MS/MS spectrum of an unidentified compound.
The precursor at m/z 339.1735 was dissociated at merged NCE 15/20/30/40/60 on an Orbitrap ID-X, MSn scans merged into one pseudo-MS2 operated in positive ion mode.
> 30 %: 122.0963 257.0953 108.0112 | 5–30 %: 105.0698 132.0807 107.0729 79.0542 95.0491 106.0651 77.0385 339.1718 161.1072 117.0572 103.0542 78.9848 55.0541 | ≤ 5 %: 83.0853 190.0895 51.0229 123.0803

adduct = [M+H]+
formula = C17H26N2O3S
smiles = Cc1ccc(C)c(NC(=O)CN(C2CCCCC2)S(C)(=O)=O)c1
